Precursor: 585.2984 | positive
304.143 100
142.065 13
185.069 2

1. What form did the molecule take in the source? [2M+Na]+
2. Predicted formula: C14H20FN3O2
3. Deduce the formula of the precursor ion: C28H40F2N6NaO4+
4. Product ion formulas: 304.143 C14H20FN3NaO2+
5. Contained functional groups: alcohol, urea, pyridine, pyrrolidine
6. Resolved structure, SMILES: Cc1cccnc1CCNC(=O)N1CC(F)CC1CO
7. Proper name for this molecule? 4-fluoro-2-(hydroxymethyl)-N-[2-(3-methylpyridin-2-yl)ethyl]pyrrolidine-1-carboxamide
8. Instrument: Bruker timsTOF Pro 2
9. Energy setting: stepped 20/40/60 eV
10. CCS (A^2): 236.7
